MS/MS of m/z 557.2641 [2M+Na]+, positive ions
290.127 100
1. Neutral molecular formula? C16H17N3O
2. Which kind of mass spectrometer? Bruker timsTOF Pro 2
3. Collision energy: 60 eV
4. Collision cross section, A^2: 227.8
